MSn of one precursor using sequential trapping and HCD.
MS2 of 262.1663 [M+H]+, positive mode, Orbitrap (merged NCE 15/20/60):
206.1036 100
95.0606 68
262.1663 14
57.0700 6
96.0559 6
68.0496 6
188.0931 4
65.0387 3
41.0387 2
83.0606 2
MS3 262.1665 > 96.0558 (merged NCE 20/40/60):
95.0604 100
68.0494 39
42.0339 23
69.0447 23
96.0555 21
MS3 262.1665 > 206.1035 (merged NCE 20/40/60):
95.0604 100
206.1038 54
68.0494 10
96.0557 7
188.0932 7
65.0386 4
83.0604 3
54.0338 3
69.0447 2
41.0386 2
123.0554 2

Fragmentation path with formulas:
C13H20N5O+ -(C9H14N2O)-> C4H6N3+
C13H20N5O+ -(C4H8)-> C9H12N5O+
formula	C13H19N5O
name	N-(1-tert-butyl-1H-pyrazol-4-yl)-2-(4-methyl-1H-pyrazol-1-yl)acetamide
smiles	Cc1cnn(CC(=O)Nc2cnn(C(C)(C)C)c2)c1
